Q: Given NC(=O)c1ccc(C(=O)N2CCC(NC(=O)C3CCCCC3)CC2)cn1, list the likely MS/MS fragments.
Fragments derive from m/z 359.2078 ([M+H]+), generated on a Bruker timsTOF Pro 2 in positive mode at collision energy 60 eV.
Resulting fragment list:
strong (>30%): 83.0860 [C6H11+] 127.0872 [C6H11N2O+] 149.0350 [C7H5N2O2+]
medium (5-30%): 78.0341 [C5H4N+] 84.0812 [C5H10N+] 99.0557 121.0401 [C6H5N2O+] 237.1596 [C13H21N2O2+]
CCS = 194.9
